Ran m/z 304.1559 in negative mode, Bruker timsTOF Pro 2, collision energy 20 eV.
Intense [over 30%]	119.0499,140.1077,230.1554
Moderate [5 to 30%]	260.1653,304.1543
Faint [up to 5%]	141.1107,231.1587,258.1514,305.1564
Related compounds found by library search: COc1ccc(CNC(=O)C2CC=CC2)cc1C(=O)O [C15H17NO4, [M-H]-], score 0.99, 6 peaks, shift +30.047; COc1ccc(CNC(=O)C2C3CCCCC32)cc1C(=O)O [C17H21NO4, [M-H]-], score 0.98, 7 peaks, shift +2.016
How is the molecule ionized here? [M-H]-
Neutral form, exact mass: 305.1627
Formula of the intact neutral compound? C17H23NO4
Losses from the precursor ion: CO2 (carbon dioxide) to 260.1653
Count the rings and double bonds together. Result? 7
What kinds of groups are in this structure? carboxylic acid; amide; methoxy; benzene ring
Any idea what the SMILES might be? COc1ccc(CNC(=O)C2CCCC(C)C2)cc1C(=O)O
What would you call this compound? 2-methoxy-5-{[(3-methylcyclohexyl)formamido]methyl}benzoic acid
